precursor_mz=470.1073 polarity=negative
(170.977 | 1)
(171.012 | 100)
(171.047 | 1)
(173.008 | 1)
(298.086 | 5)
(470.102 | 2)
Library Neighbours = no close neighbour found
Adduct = [M-H]-
Neutral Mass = 471.1140
Formula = C27H21NO5S
Smiles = COc1ccc(S(=O)(=O)Nc2cc(-c3c(O)ccc4ccccc34)c(O)c3ccccc23)cc1
Instrument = Orbitrap ID-X
Collision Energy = NCE 15%
